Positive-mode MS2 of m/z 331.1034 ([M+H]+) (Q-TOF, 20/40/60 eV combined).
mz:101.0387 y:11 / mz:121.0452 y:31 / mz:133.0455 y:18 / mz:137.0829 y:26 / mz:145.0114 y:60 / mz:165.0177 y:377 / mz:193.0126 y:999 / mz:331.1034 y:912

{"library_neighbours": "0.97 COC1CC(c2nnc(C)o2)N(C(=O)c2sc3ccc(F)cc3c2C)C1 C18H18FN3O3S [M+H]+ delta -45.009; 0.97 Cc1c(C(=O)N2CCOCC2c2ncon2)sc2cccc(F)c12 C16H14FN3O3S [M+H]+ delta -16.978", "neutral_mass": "330.0951", "formula": "C16H15FN4OS", "fragments": "193.0126 C10H6FOS+; 165.0177 C9H6FS+", "smiles": "Cc1c(C(=O)N2CCn3c(C)nnc3C2)sc2ccc(F)cc12", "name": "7-(5-fluoro-3-methyl-1-benzothiophene-2-carbonyl)-3-methyl-5H,6H,7H,8H-[1,2,4]triazolo[4,3-a]pyrazine"}
